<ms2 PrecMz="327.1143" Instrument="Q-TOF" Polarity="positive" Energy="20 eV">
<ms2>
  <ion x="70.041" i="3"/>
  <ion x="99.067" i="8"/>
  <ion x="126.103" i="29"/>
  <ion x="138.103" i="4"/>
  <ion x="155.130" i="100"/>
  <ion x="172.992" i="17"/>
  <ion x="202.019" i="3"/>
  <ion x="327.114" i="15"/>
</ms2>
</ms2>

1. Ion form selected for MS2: [M+H]+
2. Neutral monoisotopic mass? 326.1065
3. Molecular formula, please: C15H20Cl2N4
4. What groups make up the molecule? secondary amine, benzene ring, aryl chloride
5. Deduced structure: CC(C)Cn1ncnc1CNC(C)c1ccc(Cl)cc1Cl
